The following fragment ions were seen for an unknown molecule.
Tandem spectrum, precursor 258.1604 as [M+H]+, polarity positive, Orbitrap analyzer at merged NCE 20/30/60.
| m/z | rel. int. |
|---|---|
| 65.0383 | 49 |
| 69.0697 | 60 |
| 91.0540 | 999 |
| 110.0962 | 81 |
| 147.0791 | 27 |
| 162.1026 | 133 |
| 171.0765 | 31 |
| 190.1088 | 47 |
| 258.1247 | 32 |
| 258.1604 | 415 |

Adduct [M+H]+ -> M = 258.1604 - 1.0073 = 257.1531 Da
Tolerance 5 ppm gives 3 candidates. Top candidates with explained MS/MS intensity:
C7H21ClFN7 +0.1 ppm, 0%
C15H19N3O +1.2 ppm, 98%
C12H20FN3O2 -3.2 ppm, 83%
The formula C15H19N3O best accounts for the observed fragments, at +1.2 ppm and RDBE 8.
Sub-formulas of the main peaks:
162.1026 C9H12N3+, loss of C6H8O
91.0540 C7H7+, loss of C8H13N3O; benzyl/tropylium
69.0697 C5H9+, loss of C10H11N3O
Answer: C15H19N3O, c1ccc(CNc2nnc(CC3CCCC3)o2)cc1
